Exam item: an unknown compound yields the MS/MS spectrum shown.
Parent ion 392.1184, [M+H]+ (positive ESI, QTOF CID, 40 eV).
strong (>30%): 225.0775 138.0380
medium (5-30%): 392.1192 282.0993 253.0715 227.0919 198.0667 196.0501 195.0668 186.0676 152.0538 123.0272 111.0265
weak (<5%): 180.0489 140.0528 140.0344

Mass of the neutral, [M+H]+ basis: 392.1184 - 1.0073 = 391.1111 Da
139 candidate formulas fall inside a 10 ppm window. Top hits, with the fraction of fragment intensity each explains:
C17H18FN5O3S -0.8 ppm, 100%
C11H19FN9O2PS +1.8 ppm, 100%
C18H22N3O3PS -2.1 ppm, 100%
C20H17N5O2S +2.1 ppm, 100%
C19H22ClN3O2S -2.6 ppm, 100%
Tie-break: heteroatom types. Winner C20H17N5O2S (+2.1 ppm, RDBE 15); runner-up C17H18FN5O3S needs more element kinds.
Here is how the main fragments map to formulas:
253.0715 C13H9N4O2+, loss of C7H9NS
225.0775 C12H9N4O+, loss of C8H9NOS
195.0668 C11H7N4+, loss of C9H11NO2S
152.0538 C8H10NS+, loss of C12H8N4O2
138.0380 C7H8NS+, loss of C13H10N4O2
Q: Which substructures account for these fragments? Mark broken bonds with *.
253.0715 *C(=O)Cn1cnc2c(cnn2-c2ccccc2)c1=O
225.0775 *Cn1cnc2c(cnn2-c2ccccc2)c1=O
138.0380 *N1CCc2sccc2C1
This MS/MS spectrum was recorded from O=C(Cn1cnc2c(cnn2-c2ccccc2)c1=O)N1CCc2sccc2C1, which has the formula C20H17N5O2S.
